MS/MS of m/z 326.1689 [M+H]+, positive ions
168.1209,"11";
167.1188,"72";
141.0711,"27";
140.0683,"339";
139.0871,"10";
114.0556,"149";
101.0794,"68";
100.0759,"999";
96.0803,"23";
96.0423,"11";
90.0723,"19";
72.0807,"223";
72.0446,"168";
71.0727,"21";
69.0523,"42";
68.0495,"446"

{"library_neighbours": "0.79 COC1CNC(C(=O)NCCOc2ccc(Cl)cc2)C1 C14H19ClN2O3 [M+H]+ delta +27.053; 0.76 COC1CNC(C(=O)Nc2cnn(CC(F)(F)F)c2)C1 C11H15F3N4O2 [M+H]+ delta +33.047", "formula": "C13H22F3N3O3", "fragments": "140.0683 C5H9F3N+; 100.0759 C5H10NO+; 72.0807 C4H10N+; 72.0446 C3H6NO+; 68.0495 C4H6N+", "smiles": "CCN(CCN(C)CC(F)(F)F)C(=O)C1CCC(C(=O)O)N1", "instrument": "Bruker timsTOF Pro 2", "collision_energy": "60 eV", "ccs": "163.2"}
